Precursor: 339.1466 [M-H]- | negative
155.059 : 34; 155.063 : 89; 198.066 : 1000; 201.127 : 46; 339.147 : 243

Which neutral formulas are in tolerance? C18H20N4O3 (+1.0 ppm), C16H22F2N4S (+1.6 ppm), C15H26F2O4S (+5.6 ppm); 51 CHNOPSFCl formulas within 10 ppm. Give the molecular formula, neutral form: C18H20N4O3. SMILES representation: O=C(NCCC(=O)N1CCOCC1)c1cnc(-c2ccccc2)nc1. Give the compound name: N-[3-(morpholin-4-yl)-3-oxopropyl]-2-phenylpyrimidine-5-carboxamide. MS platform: Bruker timsTOF Pro 2. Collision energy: 20/40/60 eV combined. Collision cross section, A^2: 199.1.
